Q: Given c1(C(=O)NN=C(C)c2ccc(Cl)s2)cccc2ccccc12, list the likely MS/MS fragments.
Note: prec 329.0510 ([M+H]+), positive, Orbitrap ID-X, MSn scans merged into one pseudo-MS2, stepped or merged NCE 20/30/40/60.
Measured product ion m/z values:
++, 5–30 % at m/z 77.038 [C6H5+]; 104.956; 116.956 [C4H2ClS+]; 127.054 [C10H7+]; 130.971; 142.959 [C5H2ClNS+]; 145.065; 155.049 [C11H7O+]; 155.060; 329.051 [C17H14ClN2OS+].
+++, > 30 % at m/z 72.984; 157.982 [C6H5ClNS+].
